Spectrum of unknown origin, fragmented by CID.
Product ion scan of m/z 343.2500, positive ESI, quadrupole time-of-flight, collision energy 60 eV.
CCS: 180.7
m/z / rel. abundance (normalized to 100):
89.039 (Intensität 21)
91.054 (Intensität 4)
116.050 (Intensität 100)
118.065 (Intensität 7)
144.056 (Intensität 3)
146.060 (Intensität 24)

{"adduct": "[M+H]+", "neutral_mass": "342.2420", "precursor_ion": "C20H31N4O+", "fragments": "146.060 C9H8NO+; 118.065 C8H8N+; 116.050 C8H6N+; 91.054 C7H7+; 89.039 C7H5+", "diagnostic_ions": "91.054 = benzyl/tropylium", "formula": "C20H30N4O", "rdbe": "8", "groups": "methoxy, tertiary amine, nitrile, benzene ring, piperazine", "smiles": "COc1ccc(C#N)cc1CN1CCCCC(N2CCN(C)CC2)C1", "name": "4-methoxy-3-{[3-(4-methylpiperazin-1-yl)azepan-1-yl]methyl}benzonitrile"}
